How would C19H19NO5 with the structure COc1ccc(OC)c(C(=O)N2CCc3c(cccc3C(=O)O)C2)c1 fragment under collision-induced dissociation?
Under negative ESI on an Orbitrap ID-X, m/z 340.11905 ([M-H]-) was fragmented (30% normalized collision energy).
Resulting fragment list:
107.04978|3 = C7H7O-
123.04481|2 = C7H7O2-
130.06560|21 = C9H8N-
133.02887|6 = C8H5O2-
148.01601|20 = C8H4O3-
158.06052|26 = C10H8NO-
163.03940|100 = C9H7O3-
234.09151|3 = C16H12NO-
249.07893|22
296.12866|13 = C18H18NO3-
340.11856|6 = C19H18NO5-
